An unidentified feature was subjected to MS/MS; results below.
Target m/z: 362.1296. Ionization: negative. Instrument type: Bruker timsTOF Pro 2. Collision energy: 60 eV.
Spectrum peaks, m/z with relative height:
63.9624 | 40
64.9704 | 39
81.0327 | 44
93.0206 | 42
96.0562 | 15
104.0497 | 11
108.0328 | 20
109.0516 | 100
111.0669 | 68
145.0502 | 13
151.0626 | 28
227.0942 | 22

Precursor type [M-H]-; M(neutral) = 362.1296 + 1.0073 = 363.1369 Da.
We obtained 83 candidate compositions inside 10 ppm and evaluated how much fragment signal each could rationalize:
C16H21N5O3S +1.0 ppm, 100%
C12H25F3N3O2PS +3.2 ppm, 97%
C10H22N9O2PS +3.8 ppm, 100%
Equal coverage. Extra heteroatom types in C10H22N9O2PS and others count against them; C16H21N5O3S stands (+1.0 ppm, RDBE 9).
Annotated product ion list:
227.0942 C12H11N4O-, loss of C4H9NO2S
151.0626 C6H7N4O-, loss of C10H13NO2S
111.0669 C4H7N4-, loss of C12H13NO3S
109.0516 C4H5N4-, loss of C12H15NO3S
96.0562 C4H6N3-, loss of C12H14N2O3S
64.9704 HO2S-, loss of C16H19N5O
63.9624 O2S-, loss of C16H20N5O
The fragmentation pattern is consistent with Cc1ccc(S(=O)(=O)NC2CC2)cc1C(=O)N(C)Cc1nncn1C, formula C16H21N5O3S.
